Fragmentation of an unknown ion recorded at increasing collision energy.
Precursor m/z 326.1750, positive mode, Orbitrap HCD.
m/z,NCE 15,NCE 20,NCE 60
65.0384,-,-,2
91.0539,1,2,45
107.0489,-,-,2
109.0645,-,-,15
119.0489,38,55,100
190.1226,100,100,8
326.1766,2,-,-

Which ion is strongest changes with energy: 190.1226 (C12H16NO+) at the low end, 119.0489 (C8H7O+) at the high end.
Adduct	[M+H]+
Formula	C20H23NO3
Smiles	CCC(COC(=O)c1ccccc1C)NC(=O)c1ccccc1C
